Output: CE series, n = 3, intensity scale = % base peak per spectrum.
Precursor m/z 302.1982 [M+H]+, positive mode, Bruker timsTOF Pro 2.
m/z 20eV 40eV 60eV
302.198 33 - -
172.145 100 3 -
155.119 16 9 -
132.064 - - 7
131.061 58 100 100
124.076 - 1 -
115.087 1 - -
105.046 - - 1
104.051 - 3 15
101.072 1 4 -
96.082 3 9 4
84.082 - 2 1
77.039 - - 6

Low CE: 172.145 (C8H18N3O+) most intense. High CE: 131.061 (C8H7N2+) most intense.
FRAGMENTS: 172.145 C8H18N3O+; 155.119 C8H15N2O+; 131.061 C8H7N2+; 104.051 C7H6N+
FORMULA: C16H23N5O
SMILES: CNC(=O)CN1CCC(NCc2ccc3[nH]cnc3c2)CC1
